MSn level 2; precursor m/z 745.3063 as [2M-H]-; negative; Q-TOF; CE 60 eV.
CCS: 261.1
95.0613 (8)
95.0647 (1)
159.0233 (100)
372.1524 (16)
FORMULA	C18H23N5O2S
SMILES	CCn1cc(S(=O)(=O)Nc2ccc3[nH]c(C4CCCCC4)nc3c2)cn1
